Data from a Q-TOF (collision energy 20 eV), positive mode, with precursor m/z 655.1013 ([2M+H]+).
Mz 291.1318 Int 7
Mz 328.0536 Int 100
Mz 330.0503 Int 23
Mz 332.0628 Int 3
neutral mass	327.0474
formula	C15H12ClF2NO3
precursor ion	C30H25Cl2F4N2O6+
